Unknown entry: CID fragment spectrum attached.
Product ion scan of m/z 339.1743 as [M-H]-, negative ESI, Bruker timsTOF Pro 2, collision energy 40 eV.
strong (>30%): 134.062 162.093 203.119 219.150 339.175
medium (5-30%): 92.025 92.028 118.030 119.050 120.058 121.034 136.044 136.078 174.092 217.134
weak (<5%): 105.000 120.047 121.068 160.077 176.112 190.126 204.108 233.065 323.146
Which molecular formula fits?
C17H28N2O3S
Structure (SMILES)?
C1(NC(C)c2cccc(O)c2)CCN(S(=O)(=O)CC(C)C)CC1
